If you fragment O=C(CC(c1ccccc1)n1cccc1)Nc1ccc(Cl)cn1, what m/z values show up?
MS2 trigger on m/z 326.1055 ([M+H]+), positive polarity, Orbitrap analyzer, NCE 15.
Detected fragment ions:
129.021|27 C5H6ClN2+
131.049|4 C9H7O+
155.001|7 C6H4ClN2O+
156.081|28 C11H10N+
180.081|5 C13H10N+
198.091|9 C13H12NO+
217.053|5
241.053|3 C14H10ClN2+
259.063|28 C14H12ClN2O+
308.095|100 C18H15ClN3+
326.105|5 C18H17ClN3O+
